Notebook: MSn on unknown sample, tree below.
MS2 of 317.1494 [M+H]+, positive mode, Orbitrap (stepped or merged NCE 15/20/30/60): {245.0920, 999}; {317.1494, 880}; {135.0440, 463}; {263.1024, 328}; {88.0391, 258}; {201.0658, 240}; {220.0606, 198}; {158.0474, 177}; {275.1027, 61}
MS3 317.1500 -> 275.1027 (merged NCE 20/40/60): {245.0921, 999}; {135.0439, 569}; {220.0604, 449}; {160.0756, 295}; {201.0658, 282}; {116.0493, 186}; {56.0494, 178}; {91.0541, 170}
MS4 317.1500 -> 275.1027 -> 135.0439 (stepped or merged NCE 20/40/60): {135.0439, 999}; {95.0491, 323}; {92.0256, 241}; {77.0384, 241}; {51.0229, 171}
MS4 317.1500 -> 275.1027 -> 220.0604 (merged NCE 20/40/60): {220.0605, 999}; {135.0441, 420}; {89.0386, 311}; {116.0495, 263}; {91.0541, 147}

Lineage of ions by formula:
C17H21N2O4+ -(C3H6)-> C14H15N2O4+ -(C3H5N)-> C11H10NO4+
Question: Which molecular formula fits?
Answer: C17H20N2O4
Question: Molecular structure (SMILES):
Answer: COc1ccccc1-c1cc(C(=O)N2CCOCCC2C)no1
